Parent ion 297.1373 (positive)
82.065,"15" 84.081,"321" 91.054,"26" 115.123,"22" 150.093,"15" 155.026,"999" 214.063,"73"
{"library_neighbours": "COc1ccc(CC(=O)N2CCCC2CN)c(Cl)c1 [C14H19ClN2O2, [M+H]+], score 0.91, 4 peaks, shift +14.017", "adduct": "[M+H]+", "formula": "C15H21ClN2O2", "fragments": "214.063 C10H13ClNO2+, 155.026 C8H8ClO+, 84.081 C5H10N+", "name": "2-(2-chloro-4-methoxyphenyl)-N-methyl-N-(piperidin-4-yl)acetamide", "smiles": "COc1ccc(CC(=O)N(C)C2CCNCC2)c(Cl)c1", "instrument": "Bruker timsTOF Pro 2", "collision_energy": "40 eV", "ccs": "171.3"}
